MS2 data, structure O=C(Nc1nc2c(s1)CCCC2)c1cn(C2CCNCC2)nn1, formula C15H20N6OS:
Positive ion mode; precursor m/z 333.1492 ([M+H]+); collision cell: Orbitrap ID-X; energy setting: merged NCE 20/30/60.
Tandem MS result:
mz,intensity,formula
42.034,96,C2H4N+
55.054,460,C4H7+
56.049,596,C3H6N+
58.065,574,C3H8N+
70.065,136,C4H8N+
82.065,315,C5H8N+
84.081,999,C5H10N+
113.107,853,
151.086,237,
155.064,324,C7H11N2S+
165.048,125,C8H9N2S+
167.064,162,
181.043,110,C8H9N2OS+
194.075,80,
207.059,109,
222.070,358,
250.076,105,C10H12N5OS+
277.148,76,
305.143,445,
333.149,496,C15H21N6OS+
